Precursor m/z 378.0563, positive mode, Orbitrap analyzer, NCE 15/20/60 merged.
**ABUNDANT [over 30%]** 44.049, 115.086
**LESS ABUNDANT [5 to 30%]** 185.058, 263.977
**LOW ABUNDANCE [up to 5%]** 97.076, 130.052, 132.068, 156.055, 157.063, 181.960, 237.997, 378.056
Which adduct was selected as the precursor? [M+H]+. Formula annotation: C15H16BrN5O2. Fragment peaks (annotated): 263.977 C10H7BrN3O+; 185.058 C10H7N3O+; 115.086 C5H11N2O+; 44.049 C2H6N+. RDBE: 10. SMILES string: CN1CCC(NC(=O)Nc2cnn(-c3ccccc3Br)c2)C1=O.
